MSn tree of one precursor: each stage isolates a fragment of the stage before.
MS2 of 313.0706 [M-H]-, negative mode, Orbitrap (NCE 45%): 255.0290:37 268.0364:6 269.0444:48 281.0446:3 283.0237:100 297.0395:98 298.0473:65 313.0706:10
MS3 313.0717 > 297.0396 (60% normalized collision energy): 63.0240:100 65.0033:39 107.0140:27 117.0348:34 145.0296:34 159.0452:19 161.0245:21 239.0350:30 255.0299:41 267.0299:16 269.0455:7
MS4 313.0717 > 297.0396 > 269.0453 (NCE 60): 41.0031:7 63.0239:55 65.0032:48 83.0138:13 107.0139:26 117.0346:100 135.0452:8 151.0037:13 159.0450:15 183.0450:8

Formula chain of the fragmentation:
C17H13O6- -(CH4)-> C16H9O6- -(CO)-> C15H9O5-
Identify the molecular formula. C17H14O6. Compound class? Phenylpropanoids and polyketides > Flavonoids. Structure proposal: COc1cc(O)c2c(=O)cc(-c3ccc(O)c(OC)c3)oc2c1. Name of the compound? Velutin. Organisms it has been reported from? Lethedon tannensis, Artemisia gmelinii, Vernonanthura nudiflora, Chromolaena meridensis and 10 more.
